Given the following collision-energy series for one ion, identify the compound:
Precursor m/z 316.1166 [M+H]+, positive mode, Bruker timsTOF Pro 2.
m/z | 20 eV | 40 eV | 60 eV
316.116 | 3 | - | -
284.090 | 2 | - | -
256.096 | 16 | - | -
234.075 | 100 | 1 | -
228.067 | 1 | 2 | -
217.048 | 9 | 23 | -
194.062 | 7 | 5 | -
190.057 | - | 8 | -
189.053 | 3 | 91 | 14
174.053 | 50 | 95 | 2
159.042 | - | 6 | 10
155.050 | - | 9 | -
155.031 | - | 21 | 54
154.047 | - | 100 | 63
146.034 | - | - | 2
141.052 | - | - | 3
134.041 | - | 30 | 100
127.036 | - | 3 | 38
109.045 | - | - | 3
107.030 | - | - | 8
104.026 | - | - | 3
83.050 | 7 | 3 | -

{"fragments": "256.096 C15H14NO3+, 234.075 C10H11F3NO2+, 217.048 C10H8F3O2+, 189.053 C9H8F3O+, 174.053 C8H7F3N+, 127.036 C7H5F2+", "formula": "C15H16F3NO3", "name": "methyl 2-(cyclobutylformamido)-2-[2-(trifluoromethyl)phenyl]acetate", "smiles": "COC(=O)C(NC(=O)C1CCC1)c1ccccc1C(F)(F)F"}
